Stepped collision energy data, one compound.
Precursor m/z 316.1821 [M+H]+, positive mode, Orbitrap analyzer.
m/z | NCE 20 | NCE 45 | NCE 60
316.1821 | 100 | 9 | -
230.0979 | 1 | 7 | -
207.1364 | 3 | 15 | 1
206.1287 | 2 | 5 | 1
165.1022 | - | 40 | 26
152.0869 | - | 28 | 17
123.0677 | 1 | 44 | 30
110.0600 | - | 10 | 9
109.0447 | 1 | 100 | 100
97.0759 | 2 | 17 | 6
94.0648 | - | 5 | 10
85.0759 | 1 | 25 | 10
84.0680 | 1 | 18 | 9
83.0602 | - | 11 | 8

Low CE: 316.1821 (C18H23FN3O+) most intense. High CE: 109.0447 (C7H6F+) most intense.
Formula: C18H22FN3O
Smiles: Cn1ccc(CN2CCN(Cc3cccc(F)c3)CC2)cc1=O
